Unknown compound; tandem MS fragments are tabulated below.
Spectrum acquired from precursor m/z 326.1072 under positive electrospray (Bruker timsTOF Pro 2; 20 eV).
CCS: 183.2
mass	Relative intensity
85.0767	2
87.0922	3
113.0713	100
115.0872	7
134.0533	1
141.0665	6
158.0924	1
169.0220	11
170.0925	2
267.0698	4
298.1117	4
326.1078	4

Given [M+H]+, one obtains M = 326.1072 - 1.0073 = 325.0999 Da.
Elemental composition C15H17ClFN3O2 (+1.8 ppm, RDBE 8), picked from 55 formulas within 10 ppm.
The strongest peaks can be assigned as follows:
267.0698 C13H13ClFN2O+, loss of C2H5NO
169.0220 C9H7ClF+, loss of C6H11N3O2
141.0665 C6H9N2O2+, loss of C9H9ClFN
115.0872 C5H11N2O+, loss of C10H7ClFNO
113.0713 C5H9N2O+, loss of C10H9ClFNO
Fragment-to-structure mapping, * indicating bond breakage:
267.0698 *CCN(C*)C(=O)NC1CC1c1ccc(Cl)c(F)c1
169.0220 *C1CC1c1ccc(Cl)c(F)c1
141.0665 *C(=O)N1CCN(C)C(=O)C1
115.0872 *N1CCN(C)C(=O)C1
The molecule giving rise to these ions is CN1CCN(C(=O)NC2CC2c2ccc(Cl)c(F)c2)CC1=O (C15H17ClFN3O2).
